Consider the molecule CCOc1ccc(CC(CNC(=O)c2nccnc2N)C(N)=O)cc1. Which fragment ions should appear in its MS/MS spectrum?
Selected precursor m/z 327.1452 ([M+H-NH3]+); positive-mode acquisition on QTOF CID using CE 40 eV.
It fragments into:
94.042	999	C4H4N3+
107.049	966	C7H7O+
133.066	965	C9H9O+
244.083	402
79.055	391	C6H7+
122.037	391	C5H4N3O+
135.085	352
244.092	151
Ion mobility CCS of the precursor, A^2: 173.4
